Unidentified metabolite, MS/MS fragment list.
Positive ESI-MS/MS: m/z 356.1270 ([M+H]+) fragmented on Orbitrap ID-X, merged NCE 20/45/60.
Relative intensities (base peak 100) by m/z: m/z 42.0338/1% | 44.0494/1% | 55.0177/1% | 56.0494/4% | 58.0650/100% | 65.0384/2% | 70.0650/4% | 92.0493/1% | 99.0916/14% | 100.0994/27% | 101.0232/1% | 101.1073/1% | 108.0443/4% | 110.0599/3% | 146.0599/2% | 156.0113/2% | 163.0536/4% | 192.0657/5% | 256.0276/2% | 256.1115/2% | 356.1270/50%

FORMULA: C15H21N3O5S
SMILES: CN1CCN(S(=O)(=O)c2ccc(NC(=O)CCC(=O)O)cc2)CC1
NAME: 4-{4-[(4-methyl-1-piperazinyl)sulfonyl]anilino}-4-oxobutanoic acid
